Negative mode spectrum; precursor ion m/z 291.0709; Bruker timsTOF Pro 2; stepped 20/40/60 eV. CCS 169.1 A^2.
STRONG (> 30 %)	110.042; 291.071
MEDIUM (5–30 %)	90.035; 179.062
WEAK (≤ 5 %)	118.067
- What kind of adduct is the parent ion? [M-H]-
- Which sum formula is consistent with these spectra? C15H14ClFN2O
- Please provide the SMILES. O=C(CNCc1ccccc1Cl)Nc1cccc(F)c1
